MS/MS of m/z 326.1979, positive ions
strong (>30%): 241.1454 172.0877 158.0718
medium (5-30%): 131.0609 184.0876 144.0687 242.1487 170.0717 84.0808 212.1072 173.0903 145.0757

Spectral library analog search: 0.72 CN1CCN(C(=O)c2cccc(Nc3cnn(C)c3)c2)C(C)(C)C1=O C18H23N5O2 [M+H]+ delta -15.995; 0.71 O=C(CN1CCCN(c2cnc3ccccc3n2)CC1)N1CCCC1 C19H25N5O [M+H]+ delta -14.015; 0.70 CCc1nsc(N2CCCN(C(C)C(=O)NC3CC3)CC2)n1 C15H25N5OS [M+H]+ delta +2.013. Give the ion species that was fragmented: [M+H]+. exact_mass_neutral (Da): 325.1903. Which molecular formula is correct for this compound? C18H23N5O. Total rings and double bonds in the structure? 10. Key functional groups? amide, tertiary amine, pyridine, piperazine. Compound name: N-cyclopropyl-2-[4-(1,6-naphthyridin-4-yl)piperazin-1-yl]propanamide. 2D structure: CC(C(=O)NC1CC1)N1CCN(c2ccnc3ccncc23)CC1. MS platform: Bruker timsTOF Pro 2. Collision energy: 40 eV. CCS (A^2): 183.7.
